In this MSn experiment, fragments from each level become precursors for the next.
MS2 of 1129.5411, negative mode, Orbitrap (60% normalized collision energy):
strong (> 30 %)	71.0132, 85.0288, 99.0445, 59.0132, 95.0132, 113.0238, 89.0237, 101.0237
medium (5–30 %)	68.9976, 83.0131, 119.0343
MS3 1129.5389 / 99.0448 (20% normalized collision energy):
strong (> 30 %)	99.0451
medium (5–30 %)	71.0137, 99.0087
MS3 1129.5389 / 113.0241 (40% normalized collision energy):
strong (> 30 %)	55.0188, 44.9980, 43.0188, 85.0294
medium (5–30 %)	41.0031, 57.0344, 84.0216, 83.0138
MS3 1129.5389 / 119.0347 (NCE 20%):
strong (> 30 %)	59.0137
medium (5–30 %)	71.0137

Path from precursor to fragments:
C55H85O24-, minus C50H78O22 gives C5H7O2-
C55H85O24-, minus C50H80O21 gives C5H5O3-
C55H85O24-, minus C51H78O20 gives C4H7O4-
Adduct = [M-H]-
Formula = C55H86O24
Smiles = CC=C(C)C(=O)OC1C(O)C2(COC(C)=O)C(O)CC3(C)C(=CCC4C5(C)CCC(OC6OC(C(=O)O)C(OC7OC(CO)C(O)C(O)C7O)C(O)C6OC6OC(CO)C(O)C(O)C6O)C(C)(CO)C5CCC43C)C2CC1(C)C
Main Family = Sapindaceae
